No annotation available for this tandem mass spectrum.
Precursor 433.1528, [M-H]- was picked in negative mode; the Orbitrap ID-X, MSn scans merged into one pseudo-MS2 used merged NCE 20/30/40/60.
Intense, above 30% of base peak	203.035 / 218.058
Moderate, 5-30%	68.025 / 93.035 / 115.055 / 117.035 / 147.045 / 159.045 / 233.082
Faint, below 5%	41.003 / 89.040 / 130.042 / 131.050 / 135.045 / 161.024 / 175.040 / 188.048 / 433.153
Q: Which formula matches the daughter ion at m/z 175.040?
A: C10H7O3-
Q: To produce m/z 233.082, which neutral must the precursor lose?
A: C10H8N4O
Q: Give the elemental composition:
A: C23H22N4O5
Q: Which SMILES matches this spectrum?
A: COc1cc(OC)c2c(C)c(CC(=O)Nc3ccc(Cn4cncn4)cc3)c(=O)oc2c1
